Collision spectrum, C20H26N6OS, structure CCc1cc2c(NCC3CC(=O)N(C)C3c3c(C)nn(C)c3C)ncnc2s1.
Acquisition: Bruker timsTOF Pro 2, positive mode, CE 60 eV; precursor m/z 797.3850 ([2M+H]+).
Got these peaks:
> 30 %: 110.0605 [C6H8NO+],192.0597 [C9H10N3S+],208.1450 [C11H18N3O+]
5–30 %: 220.1437 [C12H18N3O+],289.1109 [C14H17N4OS+]
CCS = 284.4
